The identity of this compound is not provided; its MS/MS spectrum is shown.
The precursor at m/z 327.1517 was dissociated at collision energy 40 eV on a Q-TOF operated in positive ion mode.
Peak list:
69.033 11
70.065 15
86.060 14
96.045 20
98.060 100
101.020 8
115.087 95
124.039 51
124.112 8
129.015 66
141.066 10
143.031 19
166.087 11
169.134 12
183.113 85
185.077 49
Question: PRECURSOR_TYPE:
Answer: [M+H]+
Question: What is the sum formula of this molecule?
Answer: C16H20F2N2O3
Question: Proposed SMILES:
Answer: CC(C)C(Oc1ccc(F)cc1F)C(=O)N1CCC(C(N)=O)C1
